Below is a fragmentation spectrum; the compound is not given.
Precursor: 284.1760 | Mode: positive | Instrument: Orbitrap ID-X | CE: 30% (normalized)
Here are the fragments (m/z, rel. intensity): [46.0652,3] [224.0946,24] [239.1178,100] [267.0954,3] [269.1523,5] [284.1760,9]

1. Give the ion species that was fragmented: [M+H]+
2. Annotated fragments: 269.1523 C16H19N3O+, 239.1178 C15H15N2O+, 224.0946 C14H12N2O+
3. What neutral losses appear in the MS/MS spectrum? CH3 (a methyl radical) to 269.1523, C2H7N (dimethylamine or ethylamine) to 239.1178
4. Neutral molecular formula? C17H21N3O
5. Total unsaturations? 9
6. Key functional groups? aniline nitrogen; urea; benzene ring
7. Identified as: Atglistatin
8. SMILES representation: CN(C)C(=O)Nc1cccc(-c2ccc(N(C)C)cc2)c1
